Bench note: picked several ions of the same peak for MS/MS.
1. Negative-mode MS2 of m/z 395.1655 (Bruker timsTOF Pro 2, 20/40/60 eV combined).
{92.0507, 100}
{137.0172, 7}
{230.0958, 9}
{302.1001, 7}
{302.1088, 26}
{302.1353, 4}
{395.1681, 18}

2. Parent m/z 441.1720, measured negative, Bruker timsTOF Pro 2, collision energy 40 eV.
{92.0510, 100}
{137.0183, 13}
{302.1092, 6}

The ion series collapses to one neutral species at 396.1728 from 395.1655 as [M-H]-; 396.1738 from 441.1720 as [M+HCOO]-.
Question: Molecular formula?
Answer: C20H24N6OS
Question: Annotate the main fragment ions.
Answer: from the [M+HCOO]- precursor, 302.1092 C14H16N5OS-, 137.0183 C6H5N2S-, 92.0510 C6H6N-
Question: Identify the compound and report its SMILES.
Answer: Cn1cc(-c2csc(CN3CCC(NC(=O)Nc4ccccc4)CC3)n2)cn1
Question: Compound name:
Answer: 3-(1-{[4-(1-methyl-1H-pyrazol-4-yl)-1,3-thiazol-2-yl]methyl}piperidin-4-yl)-1-phenylurea
